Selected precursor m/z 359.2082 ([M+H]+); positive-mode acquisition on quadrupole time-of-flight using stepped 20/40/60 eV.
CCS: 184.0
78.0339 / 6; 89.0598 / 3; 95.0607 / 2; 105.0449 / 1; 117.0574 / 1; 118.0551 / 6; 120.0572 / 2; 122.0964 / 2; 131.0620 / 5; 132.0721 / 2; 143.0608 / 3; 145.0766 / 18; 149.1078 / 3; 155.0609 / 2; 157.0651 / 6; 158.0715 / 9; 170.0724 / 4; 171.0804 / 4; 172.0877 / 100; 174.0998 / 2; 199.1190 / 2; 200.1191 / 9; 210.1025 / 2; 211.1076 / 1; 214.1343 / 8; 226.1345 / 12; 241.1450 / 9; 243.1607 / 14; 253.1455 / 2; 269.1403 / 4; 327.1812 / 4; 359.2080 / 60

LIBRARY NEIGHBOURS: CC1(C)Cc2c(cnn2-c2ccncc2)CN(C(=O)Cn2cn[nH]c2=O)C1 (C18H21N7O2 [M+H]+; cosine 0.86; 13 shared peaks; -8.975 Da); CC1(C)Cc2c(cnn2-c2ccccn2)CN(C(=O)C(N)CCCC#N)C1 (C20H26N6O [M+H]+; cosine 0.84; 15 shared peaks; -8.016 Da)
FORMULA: C19H26N4O3
SMILES: COCC(C)(O)C(=O)N1Cc2cnn(-c3ccccn3)c2CC(C)(C)C1
